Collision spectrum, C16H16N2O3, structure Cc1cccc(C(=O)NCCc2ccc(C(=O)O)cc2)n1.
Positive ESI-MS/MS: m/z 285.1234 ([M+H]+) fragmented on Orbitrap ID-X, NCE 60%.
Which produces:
#1 (65.038 248)
#2 (79.054 139) C6H7+
#3 (92.049 452) C6H6N+
#4 (95.049 67) C6H7O+
#5 (103.054 279) C8H7+
#6 (105.070 301) C8H9+
#7 (110.060 999)
#8 (119.049 51) C8H7O+
#9 (121.065 20) C8H9O+
#10 (131.049 192) C9H7O+
